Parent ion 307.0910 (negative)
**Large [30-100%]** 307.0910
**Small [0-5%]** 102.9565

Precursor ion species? [M-H]-
State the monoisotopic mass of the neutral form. 308.0983
Candidate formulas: C18H16N2OS (-0.2 ppm), C8H14F2N8OS (+1.1 ppm), C15H14F2N2O3 (+3.3 ppm), C7H19ClF2N6OS (-4.8 ppm); 25 CHNOPSFCl formulas within 5 ppm
Molecular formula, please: C18H16N2OS
MS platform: Orbitrap ID-X
Which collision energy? 20% (normalized)
